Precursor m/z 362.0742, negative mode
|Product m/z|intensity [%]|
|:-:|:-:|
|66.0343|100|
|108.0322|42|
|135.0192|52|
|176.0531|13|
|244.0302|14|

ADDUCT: [M+Cl]-
NEUTRAL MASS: 327.1041
CANDIDATE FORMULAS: C13H20ClF2NO4 (-0.3 ppm), C17H17N3O2S (+2.0 ppm), C16H19ClFNO3 (+3.2 ppm), C15H19FNO4P (+3.7 ppm); 27 CHNOPSFCl formulas within 5 ppm
FORMULA: C17H17N3O2S
PRECURSOR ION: C17H17ClN3O2S-
FRAGMENTS: 176.0531 C10H10NS-, 66.0343 C4H4N-
SMILES: COc1ccc(NC(=O)CC(c2ccsc2)n2cccc2)cn1
INSTRUMENT: Orbitrap ID-X
COLLISION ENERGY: 60% (normalized)
